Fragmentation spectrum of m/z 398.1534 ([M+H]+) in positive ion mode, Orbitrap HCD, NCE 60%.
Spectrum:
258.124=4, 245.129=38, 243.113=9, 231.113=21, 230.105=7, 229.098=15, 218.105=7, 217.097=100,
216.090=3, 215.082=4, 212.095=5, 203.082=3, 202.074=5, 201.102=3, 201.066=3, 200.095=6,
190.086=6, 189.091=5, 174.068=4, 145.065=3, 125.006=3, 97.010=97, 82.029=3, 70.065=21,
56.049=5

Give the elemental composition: C21H23N3O3S
Structure, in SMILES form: COc1ccc(-c2cc3n(n2)CCCN(C(=O)Cc2cccs2)C3)cc1OC
